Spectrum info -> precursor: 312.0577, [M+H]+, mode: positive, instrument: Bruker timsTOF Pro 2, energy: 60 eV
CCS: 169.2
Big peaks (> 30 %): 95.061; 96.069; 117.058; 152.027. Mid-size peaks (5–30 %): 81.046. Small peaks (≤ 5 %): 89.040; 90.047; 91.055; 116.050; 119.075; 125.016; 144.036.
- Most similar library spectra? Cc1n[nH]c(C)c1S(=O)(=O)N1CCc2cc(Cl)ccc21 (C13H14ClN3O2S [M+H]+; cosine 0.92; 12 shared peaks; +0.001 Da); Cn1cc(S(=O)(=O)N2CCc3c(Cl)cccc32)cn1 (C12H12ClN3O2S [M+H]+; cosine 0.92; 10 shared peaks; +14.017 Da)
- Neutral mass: 311.0495
- Identify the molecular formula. C13H14ClN3O2S
- Which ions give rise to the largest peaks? 152.027 C6H6N3S+, 117.058 C8H7N+, 116.050 C8H6N+, 96.069 C5H8N2+, 95.061 C5H7N2+, 91.055 C7H7+, 90.047 C7H6+, 81.046 C4H5N2+
- Structure, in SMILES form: c12c(Cl)cccc1N(S(=O)(=O)c1c(C)n[nH]c1C)CC2
